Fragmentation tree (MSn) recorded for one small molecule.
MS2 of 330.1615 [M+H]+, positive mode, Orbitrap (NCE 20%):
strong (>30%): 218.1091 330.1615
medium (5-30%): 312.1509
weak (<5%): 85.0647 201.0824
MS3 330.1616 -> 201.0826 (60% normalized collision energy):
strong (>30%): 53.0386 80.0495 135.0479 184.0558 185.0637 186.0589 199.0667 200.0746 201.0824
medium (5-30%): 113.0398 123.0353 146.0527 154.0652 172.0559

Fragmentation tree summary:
C18H21FN3O2+ -(C6H11NO2)-> C12H10FN2+
Formula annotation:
C18H20FN3O2
Give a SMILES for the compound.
O=C(Nc1nn(-c2ccc(F)cc2)c2c1CCC2)C1CCOCC1
